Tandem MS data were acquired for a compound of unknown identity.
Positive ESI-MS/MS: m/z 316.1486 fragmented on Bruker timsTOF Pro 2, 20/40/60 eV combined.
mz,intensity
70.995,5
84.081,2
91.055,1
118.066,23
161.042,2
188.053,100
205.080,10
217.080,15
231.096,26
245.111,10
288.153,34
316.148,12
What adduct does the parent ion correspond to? [M+H]+
Top-ranked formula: C17H21N3OS
Canonical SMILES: c1(C)ccc(-c2nc(CN3CCCNC(=O)C3C)cs2)cc1
